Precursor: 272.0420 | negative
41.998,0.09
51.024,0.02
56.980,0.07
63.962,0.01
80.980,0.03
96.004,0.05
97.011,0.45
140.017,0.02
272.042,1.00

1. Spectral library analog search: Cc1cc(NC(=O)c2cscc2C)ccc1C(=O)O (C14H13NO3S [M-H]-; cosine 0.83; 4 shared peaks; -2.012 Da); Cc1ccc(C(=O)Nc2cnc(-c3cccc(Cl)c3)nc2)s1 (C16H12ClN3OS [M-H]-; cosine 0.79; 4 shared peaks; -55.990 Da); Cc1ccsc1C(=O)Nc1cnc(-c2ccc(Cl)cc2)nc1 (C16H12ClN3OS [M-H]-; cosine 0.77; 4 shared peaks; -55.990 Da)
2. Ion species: [M-H]-
3. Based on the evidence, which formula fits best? C11H15NO3S2
4. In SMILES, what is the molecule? CCC1(S(=O)(=O)NC(=O)c2ccc(C)s2)CC1
5. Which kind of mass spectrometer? Orbitrap ID-X, MSn scans merged into one pseudo-MS2
6. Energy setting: NCE 20/40/45/60 merged
